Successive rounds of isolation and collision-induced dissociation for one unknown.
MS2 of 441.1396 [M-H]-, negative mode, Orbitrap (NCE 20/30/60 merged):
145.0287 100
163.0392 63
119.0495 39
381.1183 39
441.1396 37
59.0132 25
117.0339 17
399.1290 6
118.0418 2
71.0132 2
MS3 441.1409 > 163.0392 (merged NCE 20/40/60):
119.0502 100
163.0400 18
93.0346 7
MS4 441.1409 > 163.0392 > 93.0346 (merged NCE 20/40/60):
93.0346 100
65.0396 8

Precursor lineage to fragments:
C20H25O11- -(C11H18O8)-> C9H7O3- -(C3H2O2)-> C6H5O-
- What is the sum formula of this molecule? C20H26O11
- Class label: Glycerolipids
- From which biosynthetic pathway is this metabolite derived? Shikimates and Phenylpropanoids; Phenylpropanoids (C6-C3); Cinnamic acids and derivatives
- So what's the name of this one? Regaloside I
- Compound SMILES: C(OC1OC(CO)C(O)C(O)C1O)C(COC(C)=O)OC(=O)C=Cc1ccc(O)cc1
- Which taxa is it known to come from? Lilium auratum
